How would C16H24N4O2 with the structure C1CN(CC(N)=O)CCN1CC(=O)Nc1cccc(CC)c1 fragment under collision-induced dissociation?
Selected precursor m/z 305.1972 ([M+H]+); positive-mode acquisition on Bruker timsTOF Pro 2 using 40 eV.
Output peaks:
S 30-100%: m/z 98.084; 111.092
M 5-30%: m/z 83.061; 97.076; 156.114
W 0-5%: m/z 82.065; 134.097; 141.091; 160.077; 186.092
